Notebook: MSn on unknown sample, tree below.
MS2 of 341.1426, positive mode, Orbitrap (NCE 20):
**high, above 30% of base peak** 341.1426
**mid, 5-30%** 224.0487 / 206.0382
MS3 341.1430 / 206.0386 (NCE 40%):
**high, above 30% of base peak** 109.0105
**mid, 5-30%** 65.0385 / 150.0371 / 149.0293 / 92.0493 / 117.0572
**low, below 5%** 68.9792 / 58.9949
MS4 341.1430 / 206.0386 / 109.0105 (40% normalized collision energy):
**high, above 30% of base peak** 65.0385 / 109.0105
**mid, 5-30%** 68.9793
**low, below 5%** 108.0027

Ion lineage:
C18H21N4OS+, minus C9H13N gives C9H8N3OS+
Precursor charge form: [M+H]+. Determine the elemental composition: C18H20N4OS. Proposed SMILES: Cc1nc(C)c(-c2cc(C(=O)NCCCc3ccccc3)n[nH]2)s1.
